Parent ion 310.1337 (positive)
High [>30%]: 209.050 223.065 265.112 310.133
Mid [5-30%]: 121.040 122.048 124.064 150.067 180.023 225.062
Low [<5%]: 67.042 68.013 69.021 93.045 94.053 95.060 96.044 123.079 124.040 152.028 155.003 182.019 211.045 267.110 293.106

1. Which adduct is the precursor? [M+H]+
2. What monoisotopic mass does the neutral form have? 309.1259
3. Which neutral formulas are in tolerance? C11H13F2N9 (+0.7 ppm), C13H19N5O2S (+1.5 ppm), C12H24ClN3O2S (-4.4 ppm), C13H16FN5O3 (+8.8 ppm); 32 CHNOPSFCl formulas within 10 ppm
4. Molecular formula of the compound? C13H19N5O2S
5. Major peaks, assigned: 293.106 C13H17N4O2S+, 265.112 C12H17N4OS+, 223.065 C9H11N4OS+, 209.050 C8H9N4OS+, 180.023 C7H6N3OS+, 94.053 C5H6N2+, 68.013 C3H2NO+
6. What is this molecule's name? 2-[butyl({7-ethyl-5-oxo-5H-[1,3,4]thiadiazolo[3,2-a]pyrimidin-2-yl})amino]acetamide
7. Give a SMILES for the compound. CCCCN(CC(N)=O)c1nn2c(=O)cc(CC)nc2s1
8. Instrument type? Bruker timsTOF Pro 2
9. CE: 20/40/60 eV combined
10. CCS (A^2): 172.6
